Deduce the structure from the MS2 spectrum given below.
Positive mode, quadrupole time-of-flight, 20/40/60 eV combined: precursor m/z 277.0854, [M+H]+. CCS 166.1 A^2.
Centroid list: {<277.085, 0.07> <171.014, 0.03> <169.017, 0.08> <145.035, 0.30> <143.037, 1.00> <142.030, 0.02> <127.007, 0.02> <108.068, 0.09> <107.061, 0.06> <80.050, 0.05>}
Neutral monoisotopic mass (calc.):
276.0778
Which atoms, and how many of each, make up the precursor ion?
C13H14ClN4O+
Formula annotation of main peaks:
169.017 C7H6ClN2O+, 143.037 C6H8ClN2+, 108.068 C6H8N2+, 107.061 C6H7N2+, 80.050 C5H6N+
Which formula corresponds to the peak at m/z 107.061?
C6H7N2+
The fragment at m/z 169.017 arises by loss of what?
C6H8N2
Q: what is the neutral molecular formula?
C13H13ClN4O
Ring/double-bond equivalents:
9
Structural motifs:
urea; pyridine; aryl chloride
Deduced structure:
Cc1nccc(NC(=O)NCc2ccncc2)c1Cl
